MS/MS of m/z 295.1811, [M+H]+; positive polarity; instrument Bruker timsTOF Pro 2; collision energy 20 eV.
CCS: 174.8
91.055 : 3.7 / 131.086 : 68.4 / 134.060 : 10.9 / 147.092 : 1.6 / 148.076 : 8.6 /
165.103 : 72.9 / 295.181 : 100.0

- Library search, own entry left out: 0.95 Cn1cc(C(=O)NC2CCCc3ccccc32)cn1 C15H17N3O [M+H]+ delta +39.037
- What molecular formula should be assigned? C19H22N2O
- Major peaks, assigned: 165.103 C9H13N2O+; 148.076 C9H10NO+; 134.060 C8H8NO+; 131.086 C10H11+; 91.055 C7H7+
- List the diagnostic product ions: 91.055 = benzyl/tropylium
- Functional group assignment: amide, primary amine, benzene ring
- What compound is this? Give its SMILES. CN(C(=O)c1ccc(CN)cc1)C1CCc2ccccc2C1
